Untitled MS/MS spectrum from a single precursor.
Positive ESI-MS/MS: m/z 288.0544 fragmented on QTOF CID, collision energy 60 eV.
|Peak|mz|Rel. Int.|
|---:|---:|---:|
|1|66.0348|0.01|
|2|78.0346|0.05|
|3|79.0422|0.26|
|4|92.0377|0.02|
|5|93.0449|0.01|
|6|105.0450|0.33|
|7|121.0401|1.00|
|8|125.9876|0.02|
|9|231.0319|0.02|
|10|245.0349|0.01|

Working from [M+H]+: M = 288.0544 - 1.0073 = 287.0471 Da.
Mass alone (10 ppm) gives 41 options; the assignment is C14H10ClN3O2, error +3.4 ppm, RDBE 11.
With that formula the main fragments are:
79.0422 C5H5N+, loss of C9H6ClN2O2
78.0346 C5H4N+, loss of C9H7ClN2O2
Spectrum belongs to 4-[5-(5-chloro-2-methoxyphenyl)-1,2,4-oxadiazol-3-yl]pyridine (C14H10ClN3O2); structure given as n1ccc(-c2noc(-c3cc(Cl)ccc3OC)n2)cc1.
